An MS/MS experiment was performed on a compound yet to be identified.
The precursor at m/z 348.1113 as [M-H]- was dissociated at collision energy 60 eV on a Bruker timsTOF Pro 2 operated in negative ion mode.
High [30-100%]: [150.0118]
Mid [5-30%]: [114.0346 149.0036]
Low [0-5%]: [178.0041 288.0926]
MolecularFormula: C17H20ClN3O3
Which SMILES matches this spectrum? COC(=O)CN1CCCN(C(=O)c2cc3ccc(Cl)cc3[nH]2)CC1
